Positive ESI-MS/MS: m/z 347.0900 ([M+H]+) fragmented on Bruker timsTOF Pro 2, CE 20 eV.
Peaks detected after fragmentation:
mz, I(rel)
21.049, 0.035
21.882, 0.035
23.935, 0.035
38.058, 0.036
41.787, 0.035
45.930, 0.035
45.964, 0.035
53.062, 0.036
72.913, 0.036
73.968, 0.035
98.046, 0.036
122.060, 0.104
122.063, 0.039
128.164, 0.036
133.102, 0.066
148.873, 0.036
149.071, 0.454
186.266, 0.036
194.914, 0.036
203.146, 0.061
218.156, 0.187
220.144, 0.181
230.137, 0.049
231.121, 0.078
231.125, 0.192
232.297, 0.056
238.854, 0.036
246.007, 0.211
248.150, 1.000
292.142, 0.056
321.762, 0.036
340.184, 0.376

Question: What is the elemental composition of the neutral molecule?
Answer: C14H19FN2O3S2
Question: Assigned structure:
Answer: CCC(C)NC(=O)C1CSCN1S(=O)(=O)c1ccccc1F
